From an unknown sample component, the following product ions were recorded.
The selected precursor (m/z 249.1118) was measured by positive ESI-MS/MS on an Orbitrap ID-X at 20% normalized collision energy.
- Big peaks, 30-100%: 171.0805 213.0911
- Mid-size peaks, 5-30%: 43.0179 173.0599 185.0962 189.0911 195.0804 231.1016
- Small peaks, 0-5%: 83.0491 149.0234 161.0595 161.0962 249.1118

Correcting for [M+H]+, the parent compound comes out at 249.1118 - 1.0073 = 248.1045 Da.
Formula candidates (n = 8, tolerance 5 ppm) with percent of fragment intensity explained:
C12H18F2OS -0.5 ppm, 13%
C14H16O4 -1.4 ppm, 53%
C8H17N4O3P +2.8 ppm, 38%
C7H13FN6O3 +4.9 ppm, 39%
Flag: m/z 231.1016 has no C7H13FN6O3-derived formula; C14H16O4 gives C14H15O3+.
C14H16O4 accounts for the largest share of fragment intensity and is selected (-1.4 ppm, RDBE 7).
With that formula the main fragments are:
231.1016 C14H15O3+, loss of water (H2O)
213.0911 C14H13O2+, loss of two waters (H4O2)
185.0962 C13H13O+, loss of CH4O3
173.0599 C11H9O2+, loss of C3H8O2
171.0805 C12H11O+, loss of C2H6O3
Explained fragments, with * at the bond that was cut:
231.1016 *c1cccc2c1C(=O)OC(CCCC(C)=O)C2
173.0599 *CCC1Cc2cccc(*)c2C(=O)O1
What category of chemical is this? 2-benzopyrans
Organism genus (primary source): Penicillium
Identified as 3-(4-Oxopentyl)-8-hydroxy-3,4-dihydro-1H-2-benzopyran-1-one (C14H16O4); SMILES: CC(=O)CCCC1Cc2cccc(O)c2C(=O)O1
